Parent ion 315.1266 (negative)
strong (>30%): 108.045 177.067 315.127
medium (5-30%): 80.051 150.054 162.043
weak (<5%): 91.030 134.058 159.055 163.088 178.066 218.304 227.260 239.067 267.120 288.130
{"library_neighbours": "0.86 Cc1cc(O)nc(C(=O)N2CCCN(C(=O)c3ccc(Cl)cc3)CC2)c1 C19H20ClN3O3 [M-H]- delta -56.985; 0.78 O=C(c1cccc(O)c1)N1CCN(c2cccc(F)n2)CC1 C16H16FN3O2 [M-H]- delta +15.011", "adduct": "[M-H]-", "formula": "C16H17FN4O2", "precursor_ion": "C16H16FN4O2-", "fragments": "177.067 C9H9N2O2-, 162.043 C8H6N2O2-, 159.055 C9H7N2O-, 108.045 C6H6NO-, 80.051 C5H6N-", "smiles": "Cc1cc(C(=O)N2CCN(c3ncccc3F)CC2)cc(O)n1", "instrument": "Bruker timsTOF Pro 2", "collision_energy": "40 eV", "ccs": "183.4"}
